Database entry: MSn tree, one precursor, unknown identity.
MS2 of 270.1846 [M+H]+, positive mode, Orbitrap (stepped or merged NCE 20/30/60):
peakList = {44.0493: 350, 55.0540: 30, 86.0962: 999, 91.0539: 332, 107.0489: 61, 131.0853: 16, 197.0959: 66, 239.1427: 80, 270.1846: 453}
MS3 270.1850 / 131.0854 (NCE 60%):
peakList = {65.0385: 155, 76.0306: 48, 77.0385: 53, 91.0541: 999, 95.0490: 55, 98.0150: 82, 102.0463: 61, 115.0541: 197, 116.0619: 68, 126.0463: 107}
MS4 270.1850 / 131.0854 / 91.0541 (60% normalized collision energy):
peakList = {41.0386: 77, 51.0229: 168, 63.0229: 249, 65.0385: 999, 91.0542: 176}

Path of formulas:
C18H24NO+, minus C8H13NO gives C10H11+, minus C3H4 gives C7H7+
{"formula": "C18H23NO", "class": "Benzene and substituted derivatives / Diphenylmethanes", "name": "Bifemelane", "smiles": "CNCCCCOc1ccccc1Cc1ccccc1"}
